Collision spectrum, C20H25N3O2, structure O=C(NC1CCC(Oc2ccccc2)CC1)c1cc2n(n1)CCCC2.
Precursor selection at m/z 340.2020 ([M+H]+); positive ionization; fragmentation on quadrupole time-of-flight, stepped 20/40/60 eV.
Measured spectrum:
# strong [over 30%]
149.071 [C8H9N2O+]
# medium [5 to 30%]
81.070 [C6H9+], 166.098 [C8H12N3O+], 340.203 [C20H26N3O2+]
# weak [up to 5%]
77.039 [C6H5+], 79.055 [C6H7+], 246.161 [C14H20N3O+]
